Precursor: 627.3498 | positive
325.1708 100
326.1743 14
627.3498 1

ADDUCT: [2M+Na]+
NEUTRAL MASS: 302.1806
FORMULA: C15H24F2N2O2
INSTRUMENT: Bruker timsTOF Pro 2
COLLISION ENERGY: 20 eV
CCS: 244.6
